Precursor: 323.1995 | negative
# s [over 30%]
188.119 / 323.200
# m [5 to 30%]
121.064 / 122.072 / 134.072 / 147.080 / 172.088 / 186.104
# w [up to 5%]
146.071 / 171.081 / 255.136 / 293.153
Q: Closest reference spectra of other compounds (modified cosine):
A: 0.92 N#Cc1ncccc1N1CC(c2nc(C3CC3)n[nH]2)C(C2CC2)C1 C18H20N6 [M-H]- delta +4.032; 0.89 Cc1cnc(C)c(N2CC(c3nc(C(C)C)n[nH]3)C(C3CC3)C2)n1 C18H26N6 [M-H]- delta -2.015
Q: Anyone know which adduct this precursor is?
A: [M-H]-
Q: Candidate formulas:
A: C16H33ClO4 (+0.1 ppm), C18H24N6 (+1.6 ppm), C11H29N6O3P (+8.9 ppm); 24 CHNOPSFCl formulas within 10 ppm
Q: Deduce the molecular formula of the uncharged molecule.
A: C18H24N6
Q: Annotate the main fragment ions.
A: 188.119 C11H14N3-, 186.104 C11H12N3-, 172.088 C10H10N3-
Q: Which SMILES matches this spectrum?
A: Cc1cnc(N2CC(c3nc(C4CC4)n[nH]3)C(C3CC3)C2)nc1C
Q: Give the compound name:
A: 2-[(3R,4R)-3-cyclopropyl-4-(3-cyclopropyl-1H-1,2,4-triazol-5-yl)pyrrolidin-1-yl]-4,5-dimethylpyrimidine
Q: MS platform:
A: Bruker timsTOF Pro 2
Q: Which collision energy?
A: 40 eV
Q: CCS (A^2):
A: 192.7
